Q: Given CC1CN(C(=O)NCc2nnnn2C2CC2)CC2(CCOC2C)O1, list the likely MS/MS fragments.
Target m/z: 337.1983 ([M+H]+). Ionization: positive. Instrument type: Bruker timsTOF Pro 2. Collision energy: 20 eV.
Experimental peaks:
83.025/39 [C3H3N2O+]
84.045/25 [C4H6NO+]
88.076/191 [C4H10NO+]
97.065/263 [C6H9O+]
115.076/200 [C6H11O2+]
123.056/33 [C6H7N2O+]
128.109/27 [C7H14NO+]
140.094/62 [C5H10N5+]
154.124/28 [C9H16NO+]
166.073/999 [C6H8N5O+]
170.118/73 [C9H16NO2+]
172.134/919 [C9H18NO2+]
198.113/342 [C10H16NO3+]
223.130/26 [C9H15N6O+]
227.139/54 [C11H19N2O3+]
337.199/427 [C15H25N6O3+]
CCS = 184.8
